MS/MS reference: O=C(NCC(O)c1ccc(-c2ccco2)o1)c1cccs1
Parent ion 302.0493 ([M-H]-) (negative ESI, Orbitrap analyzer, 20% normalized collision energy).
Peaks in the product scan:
MZ 41.998 INT 4 "CNO-"
MZ 84.009 INT 14 "C3H2NO2-"
MZ 133.029 INT 2 "C8H5O2-"
MZ 168.012 INT 100 "C7H6NO2S-"
MZ 190.050 INT 5 "C10H8NO3-"
MZ 218.045 INT 6 "C11H8NO4-"
MZ 302.048 INT 9 "C15H12NO4S-"
